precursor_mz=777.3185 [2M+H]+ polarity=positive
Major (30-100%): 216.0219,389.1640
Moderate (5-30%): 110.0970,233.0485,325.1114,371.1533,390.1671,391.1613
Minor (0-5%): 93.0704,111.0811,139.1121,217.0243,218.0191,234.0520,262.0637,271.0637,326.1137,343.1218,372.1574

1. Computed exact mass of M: 388.1554
2. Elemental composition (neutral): C21H25ClN2O3
3. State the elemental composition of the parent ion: C42H51Cl2N4O6+
4. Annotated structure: CCOC1CC(O)(CNC(=O)c2cc(-c3ccccn3)ccc2Cl)C1(C)C
5. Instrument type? Bruker timsTOF Pro 2
6. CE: stepped 20/40/60 eV
7. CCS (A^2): 276.5
